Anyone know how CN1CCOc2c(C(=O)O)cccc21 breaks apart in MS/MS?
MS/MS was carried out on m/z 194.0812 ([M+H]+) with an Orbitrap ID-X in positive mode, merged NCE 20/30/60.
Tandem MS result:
- big peaks: 176.070 [C10H10NO2+]
- mid-size peaks: 65.038 [C5H5+], 148.075 [C9H10NO+], 120.080 [C8H10N+], 194.080 [C10H12NO3+], 166.086 [C9H12NO2+], 95.049 [C6H7O+], 42.034 [C2H4N+], 79.054 [C6H7+], 133.052 [C8H7NO+], 91.054 [C7H7+], 120.044 [C7H6NO+], 150.091 [C9H12NO+], 92.049 [C6H6N+], 105.057 [C7H7N+]
- small peaks: 138.055 [C7H8NO2+], 105.033 [C7H5O+], 104.049 [C7H6N+], 148.039 [C8H6NO2+], 92.025 [C6H4O+]
